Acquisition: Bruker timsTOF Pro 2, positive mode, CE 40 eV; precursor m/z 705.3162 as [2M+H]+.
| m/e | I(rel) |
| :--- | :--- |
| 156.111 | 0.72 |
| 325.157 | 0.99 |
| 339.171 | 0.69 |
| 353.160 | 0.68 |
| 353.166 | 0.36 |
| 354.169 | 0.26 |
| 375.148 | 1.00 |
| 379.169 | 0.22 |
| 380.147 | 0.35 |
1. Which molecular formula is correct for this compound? C18H25ClN2O3
2. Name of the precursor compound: 1-[2-(3-chlorophenyl)ethyl]-3-{3-ethoxy-5-oxaspiro[3.4]octan-1-yl}urea
3. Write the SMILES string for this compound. CCOC1CC(NC(=O)NCCc2cccc(Cl)c2)C12CCCO2
